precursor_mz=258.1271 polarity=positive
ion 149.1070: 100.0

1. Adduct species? [M+H]+
2. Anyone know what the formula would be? C11H19N3O2S
3. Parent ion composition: C11H20N3O2S+
4. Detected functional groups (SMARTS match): sulfonamide; pyrazole
5. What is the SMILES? CCS(=O)(=O)NC(C)c1cc2n(n1)CCCC2
6. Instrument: Orbitrap ID-X
7. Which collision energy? NCE 20
